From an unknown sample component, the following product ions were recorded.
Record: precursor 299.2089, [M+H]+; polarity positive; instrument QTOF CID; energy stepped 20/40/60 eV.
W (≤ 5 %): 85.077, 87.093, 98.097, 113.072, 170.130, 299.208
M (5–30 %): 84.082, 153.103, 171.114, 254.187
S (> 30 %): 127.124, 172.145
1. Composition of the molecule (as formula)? C14H26N4O3
2. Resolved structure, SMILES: N1(C(C)(C)C(N)=O)CCN(C(=O)NCC2CCCO2)CC1
